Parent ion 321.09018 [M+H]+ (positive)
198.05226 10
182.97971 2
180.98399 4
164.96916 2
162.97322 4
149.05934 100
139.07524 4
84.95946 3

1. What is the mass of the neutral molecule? 320.0831
2. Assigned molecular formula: C15H16N2O4S
3. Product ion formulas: 149.05934 C9H9O2+
4. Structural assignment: COc1cc(C(=O)NCc2nc(C)c(C(=O)O)s2)ccc1C
5. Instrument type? Orbitrap ID-X
6. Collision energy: 30% (normalized)
